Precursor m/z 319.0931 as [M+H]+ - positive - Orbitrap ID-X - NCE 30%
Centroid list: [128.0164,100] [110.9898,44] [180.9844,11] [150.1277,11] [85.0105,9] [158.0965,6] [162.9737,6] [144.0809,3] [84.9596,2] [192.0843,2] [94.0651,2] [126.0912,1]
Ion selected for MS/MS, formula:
C16H19N2OS2+
Q: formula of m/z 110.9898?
C5H3OS+
Provide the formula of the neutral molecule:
C16H18N2OS2
Structural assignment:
CCC(C)c1ccccc1NC(=S)NC(=O)c1cccs1
